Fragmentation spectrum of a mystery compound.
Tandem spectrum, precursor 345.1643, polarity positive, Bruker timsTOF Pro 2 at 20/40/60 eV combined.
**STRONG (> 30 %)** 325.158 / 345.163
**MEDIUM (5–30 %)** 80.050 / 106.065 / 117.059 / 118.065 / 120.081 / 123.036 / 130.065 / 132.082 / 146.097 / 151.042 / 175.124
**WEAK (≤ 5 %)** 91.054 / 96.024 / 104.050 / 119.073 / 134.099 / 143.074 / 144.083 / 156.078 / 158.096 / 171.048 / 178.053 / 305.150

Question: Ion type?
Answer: [M+H]+
Question: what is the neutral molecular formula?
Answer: C17H18F2N6
Question: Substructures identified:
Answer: pyridine
Question: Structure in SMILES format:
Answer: FC(F)c1nnc2ccc(N3CCCC(c4ccncc4)CC3)nn12
